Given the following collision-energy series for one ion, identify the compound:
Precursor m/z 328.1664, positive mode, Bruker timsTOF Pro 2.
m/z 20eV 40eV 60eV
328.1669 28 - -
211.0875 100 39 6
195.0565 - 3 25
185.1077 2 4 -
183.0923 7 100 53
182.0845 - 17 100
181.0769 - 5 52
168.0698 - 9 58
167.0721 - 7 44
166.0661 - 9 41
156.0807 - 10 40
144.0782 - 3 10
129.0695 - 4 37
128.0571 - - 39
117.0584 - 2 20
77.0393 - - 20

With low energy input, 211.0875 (C13H11N2O+) is the prominent product ion; with high energy input, 182.0845 (C12H10N2+) is.
1. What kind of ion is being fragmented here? [M+H]+
2. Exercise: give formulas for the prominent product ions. 211.0875 C13H11N2O+, 195.0565 C12H7N2O+, 183.0923 C12H11N2+, 182.0845 C12H10N2+, 181.0769 C12H9N2+, 168.0698 C11H8N2+, 166.0661 C12H8N+, 77.0393 C6H5+
3. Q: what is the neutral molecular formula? C18H21N3O3
4. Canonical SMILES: O=C(NCC1CCOCO1)c1cnn(-c2ccccc2)c1C1CC1
